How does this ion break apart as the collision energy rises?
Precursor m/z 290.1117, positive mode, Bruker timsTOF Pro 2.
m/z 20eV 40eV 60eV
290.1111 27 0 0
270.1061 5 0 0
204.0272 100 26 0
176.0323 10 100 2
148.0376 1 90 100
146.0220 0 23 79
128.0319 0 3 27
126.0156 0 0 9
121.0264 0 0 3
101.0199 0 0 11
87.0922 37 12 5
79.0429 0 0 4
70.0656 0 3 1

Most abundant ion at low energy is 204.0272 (C8H5F3NO2+); at high energy it is 148.0376 (C6H5F3N+).
{"adduct": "[M+H]+", "formula": "C12H14F3N3O2", "smiles": "NC1CCN(C(=O)Cn2cccc(C(F)(F)F)c2=O)C1"}
